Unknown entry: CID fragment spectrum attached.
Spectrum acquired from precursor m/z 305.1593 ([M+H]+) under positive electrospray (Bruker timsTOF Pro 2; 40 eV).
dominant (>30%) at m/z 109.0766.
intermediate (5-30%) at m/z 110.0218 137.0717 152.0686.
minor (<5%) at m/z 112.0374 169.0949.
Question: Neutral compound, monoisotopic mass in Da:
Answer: 304.1511
Question: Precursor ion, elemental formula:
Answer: C13H20F3N4O+
Question: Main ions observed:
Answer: 152.0686 C6H9F3N+; 137.0717 C7H9N2O+; 110.0218 C3H3F3N+
Question: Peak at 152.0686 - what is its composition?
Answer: C6H9F3N+
Question: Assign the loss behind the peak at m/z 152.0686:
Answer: C7H11N3O
Question: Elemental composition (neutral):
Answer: C13H19F3N4O
Question: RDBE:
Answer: 5
Question: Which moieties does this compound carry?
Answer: amide, tertiary amine, pyrrolidine, pyrazole, trifluoromethyl
Question: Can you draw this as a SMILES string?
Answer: Cc1n[nH]c(C)c1CC(=O)NC1CCN(CC(F)(F)F)C1
